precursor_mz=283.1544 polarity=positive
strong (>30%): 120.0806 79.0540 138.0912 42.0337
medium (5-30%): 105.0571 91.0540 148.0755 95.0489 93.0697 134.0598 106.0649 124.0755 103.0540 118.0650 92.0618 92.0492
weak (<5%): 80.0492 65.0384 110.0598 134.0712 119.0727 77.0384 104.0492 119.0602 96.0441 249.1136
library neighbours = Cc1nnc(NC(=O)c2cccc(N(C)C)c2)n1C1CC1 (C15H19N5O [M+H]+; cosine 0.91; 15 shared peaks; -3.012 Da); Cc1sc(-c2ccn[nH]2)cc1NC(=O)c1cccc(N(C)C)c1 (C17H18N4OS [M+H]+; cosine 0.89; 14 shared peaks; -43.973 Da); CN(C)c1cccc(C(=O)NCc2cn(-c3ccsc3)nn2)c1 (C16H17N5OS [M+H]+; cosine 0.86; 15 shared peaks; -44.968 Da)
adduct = [M+H]+
neutral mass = 282.1481
candidate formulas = C15H22O5 (+1.4 ppm), C16H26S2 (-1.7 ppm), C16H18N4O (-3.3 ppm); 10 CHNOPSFCl formulas within 5 ppm
formula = C16H18N4O
smiles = CN(C)c1cccc(C(=O)Nc2nccnc2C2CC2)c1
instrument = Orbitrap ID-X
collision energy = 60% (normalized)
